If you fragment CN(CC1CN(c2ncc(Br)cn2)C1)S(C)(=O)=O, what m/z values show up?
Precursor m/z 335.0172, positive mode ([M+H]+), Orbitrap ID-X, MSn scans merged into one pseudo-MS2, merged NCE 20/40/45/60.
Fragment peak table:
mz,intensity
335.0169,84
212.9897,11
211.9818,100
197.9661,68
185.9661,82
174.9501,14
158.9551,10
133.0633,21
132.0555,8
119.0477,28
107.0476,20
80.0368,10
